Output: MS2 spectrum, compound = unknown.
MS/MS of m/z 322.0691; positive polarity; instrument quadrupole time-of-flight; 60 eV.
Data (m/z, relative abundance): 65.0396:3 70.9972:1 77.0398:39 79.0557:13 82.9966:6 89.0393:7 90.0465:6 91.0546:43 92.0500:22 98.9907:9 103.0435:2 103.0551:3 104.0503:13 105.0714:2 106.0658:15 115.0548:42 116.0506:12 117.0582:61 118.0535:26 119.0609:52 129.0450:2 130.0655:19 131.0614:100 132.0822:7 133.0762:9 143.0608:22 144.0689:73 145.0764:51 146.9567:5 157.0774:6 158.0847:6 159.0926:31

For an [M+H]+ ion, the uncharged species has mass 322.0691 - 1.0073 = 321.0618 Da.
Accurate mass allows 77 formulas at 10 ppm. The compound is C14H15N3O2S2 (+3.9 ppm, 9 rings plus double bonds).
Subformula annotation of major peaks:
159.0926 C10H11N2+, loss of C4H5NO2S2
145.0764 C9H9N2+, loss of C5H7NO2S2
144.0689 C9H8N2+, loss of C5H8NO2S2
131.0614 C8H7N2+, loss of C6H9NO2S2
119.0609 C7H7N2+, loss of C7H9NO2S2
118.0535 C7H6N2+, loss of C7H10NO2S2
77.0398 C6H5+, loss of C8H11N3O2S2; phenyl
Likely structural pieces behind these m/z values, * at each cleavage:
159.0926 *CCc1nn(C)c2ccccc12
145.0764 *Cc1nn(C)c2ccccc12
144.0689 *Cc1nn(C)c2ccccc12
131.0614 *c1nn(C)c2ccccc12
Spectrum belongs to N-[2-(1-methyl-1H-indazol-3-yl)ethyl]thiophene-2-sulfonamide (C14H15N3O2S2); structure given as Cn1nc(CCNS(=O)(=O)c2cccs2)c2ccccc21.
